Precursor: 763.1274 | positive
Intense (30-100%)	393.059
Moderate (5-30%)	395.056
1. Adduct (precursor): [2M+Na]+
2. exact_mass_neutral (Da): 370.0696
3. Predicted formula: C17H14ClF3N2O2
4. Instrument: Bruker timsTOF Pro 2
5. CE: 20 eV
6. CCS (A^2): 265.4
